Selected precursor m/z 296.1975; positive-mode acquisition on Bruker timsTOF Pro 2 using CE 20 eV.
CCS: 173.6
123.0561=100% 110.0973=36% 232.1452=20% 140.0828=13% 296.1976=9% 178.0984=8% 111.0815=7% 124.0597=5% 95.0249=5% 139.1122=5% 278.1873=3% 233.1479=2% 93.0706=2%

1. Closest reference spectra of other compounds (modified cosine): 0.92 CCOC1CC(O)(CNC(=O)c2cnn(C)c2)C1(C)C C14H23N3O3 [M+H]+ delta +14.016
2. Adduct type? [M+H]+
3. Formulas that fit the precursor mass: C12H26FN3O4 (-1.7 ppm), C15H25N3O3 (+2.1 ppm), C14H30ClNO3 (-4.1 ppm), C9H26N7O2P (+5.6 ppm); 13 CHNOPSFCl formulas within 10 ppm
4. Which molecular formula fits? C15H25N3O3
5. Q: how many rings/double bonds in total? 5
6. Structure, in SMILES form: CCOC1CC(O)(CNC(=O)c2cnn(CC)c2)C1(C)C
